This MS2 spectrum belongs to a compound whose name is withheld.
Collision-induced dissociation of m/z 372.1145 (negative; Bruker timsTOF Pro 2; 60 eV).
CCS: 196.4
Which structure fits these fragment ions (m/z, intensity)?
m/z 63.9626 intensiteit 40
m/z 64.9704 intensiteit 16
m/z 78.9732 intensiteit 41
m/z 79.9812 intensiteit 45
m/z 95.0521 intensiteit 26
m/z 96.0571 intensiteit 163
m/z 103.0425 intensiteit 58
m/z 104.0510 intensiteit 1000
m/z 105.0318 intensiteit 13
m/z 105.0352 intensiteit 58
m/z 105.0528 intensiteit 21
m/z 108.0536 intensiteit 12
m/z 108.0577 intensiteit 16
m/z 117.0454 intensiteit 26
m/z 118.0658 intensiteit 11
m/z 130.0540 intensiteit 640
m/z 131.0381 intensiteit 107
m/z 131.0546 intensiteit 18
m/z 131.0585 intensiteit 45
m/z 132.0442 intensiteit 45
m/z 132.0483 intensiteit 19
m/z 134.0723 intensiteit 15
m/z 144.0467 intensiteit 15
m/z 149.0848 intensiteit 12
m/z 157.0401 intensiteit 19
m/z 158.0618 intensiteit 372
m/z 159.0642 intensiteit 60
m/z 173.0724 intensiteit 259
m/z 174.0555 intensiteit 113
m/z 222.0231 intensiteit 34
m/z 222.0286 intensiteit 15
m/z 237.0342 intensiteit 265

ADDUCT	[M-H]-
NEUTRAL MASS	373.1209
PRECURSOR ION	C17H18N5O3S-
FRAGMENTS	237.0342 C10H9N2O3S-; 222.0231 C10H8NO3S-; 158.0618 C10H8NO-; 96.0571 C4H6N3-; 79.9812 H2NO2S-; 78.9732 HNO2S-; 63.9626 O2S-
FORMULA	C17H19N5O3S
RDBE	11
GROUPS	sulfonamide; benzene ring
SMILES	Cc1nc2n(n1)CC(NS(=O)(=O)c1ccc(-c3coc(C)n3)cc1)CC2
